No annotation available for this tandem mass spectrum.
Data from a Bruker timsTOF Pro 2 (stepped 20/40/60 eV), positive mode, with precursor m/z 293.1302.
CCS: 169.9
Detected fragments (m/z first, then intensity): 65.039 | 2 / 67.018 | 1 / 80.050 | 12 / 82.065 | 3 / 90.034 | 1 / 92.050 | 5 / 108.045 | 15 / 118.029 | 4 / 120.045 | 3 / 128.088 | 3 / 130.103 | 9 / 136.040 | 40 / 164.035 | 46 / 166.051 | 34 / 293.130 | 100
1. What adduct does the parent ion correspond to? [M+H]+
2. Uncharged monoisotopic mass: 292.1223
3. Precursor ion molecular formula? C15H18FN2O3+
4. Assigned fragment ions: 166.051 C8H8NO3+; 164.035 C8H6NO3+; 130.103 C7H13FN+; 128.088 C7H11FN+; 80.050 C5H6N+
5. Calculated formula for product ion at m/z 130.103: C7H13FN+
6. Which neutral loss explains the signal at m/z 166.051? C7H10FN
7. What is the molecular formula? C15H17FN2O3
8. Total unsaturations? 8
9. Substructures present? carboxylic acid; amide; pyridine; pyrrolidine
10. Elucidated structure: Cc1ncc(C(=O)O)cc1C(=O)N1CC2CCC2(CF)C1
